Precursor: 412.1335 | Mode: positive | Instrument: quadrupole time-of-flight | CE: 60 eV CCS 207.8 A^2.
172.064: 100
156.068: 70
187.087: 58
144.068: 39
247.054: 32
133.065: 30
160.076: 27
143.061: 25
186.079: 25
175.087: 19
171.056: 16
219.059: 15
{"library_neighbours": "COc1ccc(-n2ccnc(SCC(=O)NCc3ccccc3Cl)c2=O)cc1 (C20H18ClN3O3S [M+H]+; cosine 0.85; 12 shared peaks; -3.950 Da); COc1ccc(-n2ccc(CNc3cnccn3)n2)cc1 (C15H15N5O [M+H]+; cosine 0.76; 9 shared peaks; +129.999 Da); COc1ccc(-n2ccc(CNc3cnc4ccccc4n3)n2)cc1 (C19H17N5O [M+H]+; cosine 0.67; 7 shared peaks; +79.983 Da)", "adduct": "[M+H]+", "candidate_formulas": "C13H23ClFN7O3S (+1.6 ppm), C18H19F6NO3 (-1.7 ppm), C21H21N3O4S (+2.3 ppm), C16H19F2N7O2S (-6.5 ppm); 181 CHNOPSFCl formulas within 10 ppm", "formula": "C21H21N3O4S", "precursor_ion": "C21H22N3O4S+", "fragments": "247.054 C12H11N2O2S+, 219.059 C11H11N2OS+, 175.087 C10H11N2O+, 171.056 C10H7N2O+, 160.076 C10H10NO+, 144.068 C9H8N2+, 143.061 C9H7N2+", "groups": "amide, methoxy, thioether, benzene ring", "smiles": "CCOc1ccc(NC(=O)CSc2nccn(-c3ccc(OC)cc3)c2=O)cc1"}
